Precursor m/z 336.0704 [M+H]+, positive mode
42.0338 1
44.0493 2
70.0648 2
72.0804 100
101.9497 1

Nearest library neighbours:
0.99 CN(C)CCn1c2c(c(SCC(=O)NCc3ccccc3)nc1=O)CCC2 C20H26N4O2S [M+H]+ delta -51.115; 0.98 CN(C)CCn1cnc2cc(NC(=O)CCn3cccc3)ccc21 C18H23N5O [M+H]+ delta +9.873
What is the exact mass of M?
335.0633
MolecularFormula:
C15H18BrN3O
MS2 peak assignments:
72.0804 C4H10N+
Resolved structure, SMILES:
CC(c1nc(C2(c3ccccc3Br)CC2)no1)N(C)C
Instrument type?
Orbitrap ID-X, MSn scans merged into one pseudo-MS2
Which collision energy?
NCE 15/20/40/60 merged
